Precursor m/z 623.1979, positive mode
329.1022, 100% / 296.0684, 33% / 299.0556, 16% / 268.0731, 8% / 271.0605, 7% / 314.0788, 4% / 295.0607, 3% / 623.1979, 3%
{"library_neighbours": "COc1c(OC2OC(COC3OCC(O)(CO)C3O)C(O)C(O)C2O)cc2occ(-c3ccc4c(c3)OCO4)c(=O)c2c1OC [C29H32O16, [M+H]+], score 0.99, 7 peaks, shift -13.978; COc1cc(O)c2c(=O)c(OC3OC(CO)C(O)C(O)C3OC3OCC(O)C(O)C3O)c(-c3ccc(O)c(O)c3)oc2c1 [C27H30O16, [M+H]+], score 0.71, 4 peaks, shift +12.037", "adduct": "[M+H]+", "formula": "C29H34O15", "class": "Isoflavonoid O-glycosides", "smiles": "COc1ccc(-c2coc3c(OC)c(OC)cc(OC4OC(CO)C(O)C(O)C4OC4OCC(O)C(O)C4O)c3c2=O)cc1", "instrument": "Orbitrap ID-X", "collision_energy": "merged NCE 15/20/60"}
